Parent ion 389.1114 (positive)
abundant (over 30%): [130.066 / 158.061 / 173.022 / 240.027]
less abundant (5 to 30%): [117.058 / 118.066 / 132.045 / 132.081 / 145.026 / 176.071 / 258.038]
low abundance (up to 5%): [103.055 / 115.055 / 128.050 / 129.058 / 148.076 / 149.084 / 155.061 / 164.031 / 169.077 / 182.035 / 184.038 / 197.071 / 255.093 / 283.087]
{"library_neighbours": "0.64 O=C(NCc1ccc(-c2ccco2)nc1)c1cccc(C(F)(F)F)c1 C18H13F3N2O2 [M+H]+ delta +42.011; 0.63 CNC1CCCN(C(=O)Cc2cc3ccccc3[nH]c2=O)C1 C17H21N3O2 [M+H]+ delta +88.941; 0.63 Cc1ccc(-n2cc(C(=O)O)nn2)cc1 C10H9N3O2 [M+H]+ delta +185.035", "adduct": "[M+H]+", "neutral_mass": "388.1035", "formula": "C20H15F3N2O3", "precursor_ion": "C20H16F3N2O3+", "fragments": "240.027 C11H5F3NO2+, 184.038 C9H5F3N+, 145.026 C7H4F3+", "smiles": "O=C(c1cc(-c2ccccc2C(F)(F)F)on1)N1CC(CO)c2ccccc21", "instrument": "Bruker timsTOF Pro 2", "collision_energy": "40 eV", "ccs": "184.1"}
